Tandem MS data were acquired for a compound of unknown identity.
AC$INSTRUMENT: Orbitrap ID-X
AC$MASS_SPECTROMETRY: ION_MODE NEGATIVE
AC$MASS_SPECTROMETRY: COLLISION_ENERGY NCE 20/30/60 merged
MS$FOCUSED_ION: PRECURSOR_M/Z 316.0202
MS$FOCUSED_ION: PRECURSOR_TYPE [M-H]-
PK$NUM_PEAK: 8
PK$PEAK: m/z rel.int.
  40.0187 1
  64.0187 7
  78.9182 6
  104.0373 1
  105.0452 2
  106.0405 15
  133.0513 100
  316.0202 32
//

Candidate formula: C13H12BrN5. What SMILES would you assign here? Cc1nnc2ccc(NCc3ccc(Br)cc3)nn12.
